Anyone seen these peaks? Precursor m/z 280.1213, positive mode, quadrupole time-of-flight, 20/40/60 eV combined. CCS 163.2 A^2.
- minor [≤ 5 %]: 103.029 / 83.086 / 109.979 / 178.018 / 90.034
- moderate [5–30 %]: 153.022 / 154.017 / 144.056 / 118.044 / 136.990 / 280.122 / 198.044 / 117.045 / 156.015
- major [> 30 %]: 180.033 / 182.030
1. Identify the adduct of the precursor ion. [M+H]+
2. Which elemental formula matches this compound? C14H18ClN3O
3. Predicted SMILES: CC(C)CC1COCCN1c1ncc(C#N)cc1Cl
